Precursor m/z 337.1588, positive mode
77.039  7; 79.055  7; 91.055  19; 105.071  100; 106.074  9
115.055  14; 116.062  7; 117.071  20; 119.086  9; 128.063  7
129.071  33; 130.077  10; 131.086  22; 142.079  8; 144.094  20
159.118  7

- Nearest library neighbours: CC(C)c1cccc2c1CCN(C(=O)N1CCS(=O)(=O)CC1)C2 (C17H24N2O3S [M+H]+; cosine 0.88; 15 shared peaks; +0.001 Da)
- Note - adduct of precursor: [M+H]+
- Candidate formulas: C17H22ClFN4 (-0.5 ppm), C17H24N2O3S (+2.3 ppm), C15H29O4PS (-2.7 ppm), C13H23F2N4O2P (-3.4 ppm); 51 CHNOPSFCl formulas within 10 ppm
- What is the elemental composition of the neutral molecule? C17H24N2O3S
- Precursor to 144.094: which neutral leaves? C6H13N2O3S
- Report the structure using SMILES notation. Cc1ccccc1C1CCN(C(=O)NC2CCS(=O)(=O)C2)CC1
- Which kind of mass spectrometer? Bruker timsTOF Pro 2
- Which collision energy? 60 eV
- CCS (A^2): 186.7
